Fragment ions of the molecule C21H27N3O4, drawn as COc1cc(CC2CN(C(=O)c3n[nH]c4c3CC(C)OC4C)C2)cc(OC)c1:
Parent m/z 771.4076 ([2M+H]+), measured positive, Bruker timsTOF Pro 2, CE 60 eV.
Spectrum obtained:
strong (>30%): 179.0821 [C9H11N2O2+] 191.1073 [C12H15O2+]
medium (5-30%): 135.0559 [C7H7N2O+] 161.0713 [C9H9N2O+] 181.0984 [C9H13N2O2+] 208.1334 [C12H18NO2+] 368.1968 [C21H26N3O3+] 386.2070 [C21H28N3O4+]
weak (<5%): 177.0897 [C11H13O2+]
